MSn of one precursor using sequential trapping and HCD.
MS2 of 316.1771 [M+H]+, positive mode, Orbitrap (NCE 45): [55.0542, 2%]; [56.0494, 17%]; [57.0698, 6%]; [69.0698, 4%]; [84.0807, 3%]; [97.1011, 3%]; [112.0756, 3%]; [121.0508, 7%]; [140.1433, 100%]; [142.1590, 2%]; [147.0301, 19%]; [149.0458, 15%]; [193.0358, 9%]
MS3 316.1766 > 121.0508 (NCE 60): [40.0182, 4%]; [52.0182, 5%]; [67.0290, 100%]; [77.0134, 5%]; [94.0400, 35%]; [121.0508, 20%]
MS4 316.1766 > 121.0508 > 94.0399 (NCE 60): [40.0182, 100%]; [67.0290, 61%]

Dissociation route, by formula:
C16H22N5O2+ -(C11H17NO2)-> C5H5N4+ -(CHN)-> C4H4N3+
Question: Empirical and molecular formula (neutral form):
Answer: C16H21N5O2
Question: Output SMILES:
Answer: CC(C)(C)C1CCN(C(=O)c2nc3cncnc3[nH]c2=O)CC1
